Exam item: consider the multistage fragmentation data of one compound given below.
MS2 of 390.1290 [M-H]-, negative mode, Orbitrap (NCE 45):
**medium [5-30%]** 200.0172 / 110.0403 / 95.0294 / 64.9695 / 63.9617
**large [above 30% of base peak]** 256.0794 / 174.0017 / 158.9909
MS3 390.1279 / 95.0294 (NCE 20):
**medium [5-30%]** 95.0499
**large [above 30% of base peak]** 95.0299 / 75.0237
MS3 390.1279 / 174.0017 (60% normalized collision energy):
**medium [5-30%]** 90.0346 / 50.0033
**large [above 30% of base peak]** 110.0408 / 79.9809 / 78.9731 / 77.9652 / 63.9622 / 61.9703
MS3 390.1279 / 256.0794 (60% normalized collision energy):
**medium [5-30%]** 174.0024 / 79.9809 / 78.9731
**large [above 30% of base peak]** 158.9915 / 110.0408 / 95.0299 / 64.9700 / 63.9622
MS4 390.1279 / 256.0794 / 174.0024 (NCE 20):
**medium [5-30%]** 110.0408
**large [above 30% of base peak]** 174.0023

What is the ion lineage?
C19H21FN3O3S-, minus C13H17N3O3S gives C6H4F-
- Elemental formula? C19H22FN3O3S
- Inferred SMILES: O=C(CC1CCCCN1S(=O)(=O)c1ccc(F)cc1)NCc1cccnc1
